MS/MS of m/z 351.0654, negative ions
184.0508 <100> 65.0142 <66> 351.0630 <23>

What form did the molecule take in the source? [M-H]-. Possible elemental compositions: C18H13ClN4O2 (-0.1 ppm), C18H12F4O3 (+1.2 ppm), C11H13ClN10S (-2.0 ppm), C10H16F4N2O5S (+3.0 ppm), C10H10FN10O2P (+4.8 ppm); 66 CHNOPSFCl formulas within 5 ppm. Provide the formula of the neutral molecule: C18H13ClN4O2. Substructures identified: ketone, aniline nitrogen, benzene ring, pyrimidine, aryl chloride. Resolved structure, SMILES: NC1=C(c2nc(=O)c3ccccc3[nH]2)C(=O)CN1c1ccc(Cl)cc1. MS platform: Orbitrap ID-X, MSn scans merged into one pseudo-MS2. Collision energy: NCE 20/40/45/60 merged.
